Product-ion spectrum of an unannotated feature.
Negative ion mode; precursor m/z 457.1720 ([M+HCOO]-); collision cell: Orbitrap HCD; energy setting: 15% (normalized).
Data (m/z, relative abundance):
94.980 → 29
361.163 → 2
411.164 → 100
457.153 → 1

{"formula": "C20H28O9", "smiles": "CC(CC(C)OC(=O)C=Cc1ccc(O)cc1)OC1OC(CO)C(O)C(O)C1O"}
